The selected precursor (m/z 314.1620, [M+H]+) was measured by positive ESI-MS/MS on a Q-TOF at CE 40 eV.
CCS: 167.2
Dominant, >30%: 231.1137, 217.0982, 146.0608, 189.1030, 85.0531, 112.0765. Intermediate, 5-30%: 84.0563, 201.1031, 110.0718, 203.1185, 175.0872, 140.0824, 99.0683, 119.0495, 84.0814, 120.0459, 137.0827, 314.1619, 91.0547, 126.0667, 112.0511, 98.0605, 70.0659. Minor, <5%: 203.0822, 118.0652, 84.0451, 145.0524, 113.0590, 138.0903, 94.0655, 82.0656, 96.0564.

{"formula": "C16H19N5O2", "smiles": "Cn1cnnc1C1CN(CCOc2ccccc2C#N)CCO1", "name": "2-{2-[2-(4-methyl-4H-1,2,4-triazol-3-yl)morpholin-4-yl]ethoxy}benzonitrile"}
